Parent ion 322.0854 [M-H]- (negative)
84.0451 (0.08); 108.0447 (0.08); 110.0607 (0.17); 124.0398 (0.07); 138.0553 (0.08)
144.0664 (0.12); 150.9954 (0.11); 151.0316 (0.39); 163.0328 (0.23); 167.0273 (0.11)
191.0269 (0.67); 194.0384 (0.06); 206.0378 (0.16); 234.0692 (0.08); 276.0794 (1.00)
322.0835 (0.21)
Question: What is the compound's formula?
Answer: C16H18ClNO4
Question: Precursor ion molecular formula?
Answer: C16H17ClNO4-
Question: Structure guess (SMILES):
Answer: O=C(O)C1(O)CCCN(C(=O)C2(c3cccc(Cl)c3)CC2)C1
Question: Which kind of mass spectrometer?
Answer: Bruker timsTOF Pro 2
Question: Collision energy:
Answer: 40 eV
Question: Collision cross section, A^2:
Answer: 176.9
